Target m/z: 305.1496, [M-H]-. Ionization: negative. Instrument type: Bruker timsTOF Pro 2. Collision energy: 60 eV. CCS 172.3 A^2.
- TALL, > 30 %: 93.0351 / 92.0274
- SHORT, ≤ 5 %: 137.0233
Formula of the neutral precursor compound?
C16H22N2O4
2D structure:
C1CCCC(C(=O)NCCOc2ccc(C(=O)O)cc2)N1C
